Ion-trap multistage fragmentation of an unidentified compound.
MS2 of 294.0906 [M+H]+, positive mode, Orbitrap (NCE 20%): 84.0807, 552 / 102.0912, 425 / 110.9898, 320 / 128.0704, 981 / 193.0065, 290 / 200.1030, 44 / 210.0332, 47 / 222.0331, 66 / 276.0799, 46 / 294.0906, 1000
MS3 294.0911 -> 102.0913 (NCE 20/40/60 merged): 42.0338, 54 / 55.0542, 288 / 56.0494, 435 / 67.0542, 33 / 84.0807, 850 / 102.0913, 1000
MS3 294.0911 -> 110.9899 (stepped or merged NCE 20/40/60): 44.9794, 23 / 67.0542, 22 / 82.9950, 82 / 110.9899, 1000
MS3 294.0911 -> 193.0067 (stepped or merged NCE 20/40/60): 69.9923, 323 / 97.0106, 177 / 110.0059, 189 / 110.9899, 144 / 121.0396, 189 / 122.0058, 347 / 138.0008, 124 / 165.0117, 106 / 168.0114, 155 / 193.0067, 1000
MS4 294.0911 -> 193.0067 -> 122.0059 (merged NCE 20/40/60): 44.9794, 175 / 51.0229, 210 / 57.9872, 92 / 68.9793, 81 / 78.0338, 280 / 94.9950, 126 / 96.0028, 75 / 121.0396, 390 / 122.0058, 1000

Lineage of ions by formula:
C13H16N3O3S+ -(C8H4N2O2S)-> C5H12NO+
C13H16N3O3S+ -(C5H11NO)-> C8H5N2O2S+ -(C2HNO2)-> C6H4NS+
MolecularFormula:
C13H15N3O3S
2D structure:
O=C(Nc1cc(-c2cccs2)on1)N1CCC(O)CC1
